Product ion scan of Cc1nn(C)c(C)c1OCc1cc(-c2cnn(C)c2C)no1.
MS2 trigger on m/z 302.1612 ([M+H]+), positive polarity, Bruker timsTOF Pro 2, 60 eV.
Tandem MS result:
77.0391:49
80.0501:193 (C5H6N+)
81.0451:57 (C4H5N2+)
92.0500:56 (C6H6N+)
93.0456:70 (C5H5N2+)
94.0659:110 (C6H8N+)
95.0610:152 (C5H7N2+)
96.0688:94 (C5H8N2+)
97.0767:129 (C5H9N2+)
104.0501:96
105.0525:148
107.0607:177 (C6H7N2+)
119.0613:58 (C7H7N2+)
121.0764:177 (C7H9N2+)
122.0720:1000 (C6H8N3+)
125.0718:58 (C6H9N2O+)
127.0873:81 (C6H11N2O+)
133.0660:172
134.0716:456 (C7H8N3+)
148.0874:453 (C8H10N3+)
